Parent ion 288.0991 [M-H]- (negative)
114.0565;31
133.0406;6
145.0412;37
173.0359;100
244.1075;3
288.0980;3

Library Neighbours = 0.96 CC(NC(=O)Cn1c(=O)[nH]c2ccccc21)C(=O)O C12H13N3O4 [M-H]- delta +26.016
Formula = C14H15N3O4
Precursor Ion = C14H14N3O4-
Fragments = 173.0359 C9H5N2O2-, 145.0412 C8H5N2O-, 133.0406 C7H5N2O-, 114.0565 C5H8NO2-
Smiles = O=C(O)CN(C(=O)Cn1c(=O)[nH]c2ccccc21)C1CC1
Instrument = Bruker timsTOF Pro 2
Collision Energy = 20 eV
Ccs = 165.9
